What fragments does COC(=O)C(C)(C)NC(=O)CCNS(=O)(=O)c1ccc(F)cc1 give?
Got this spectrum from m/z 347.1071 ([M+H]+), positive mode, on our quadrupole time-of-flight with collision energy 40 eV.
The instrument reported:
large at m/z 158.991 [C6H4FO2S+]; 95.029 [C6H4F+].
medium at m/z 188.018 [C7H7FNO2S+]; 118.086 [C5H12NO2+]; 160.987.
small at m/z 123.036.
CCS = 174.1
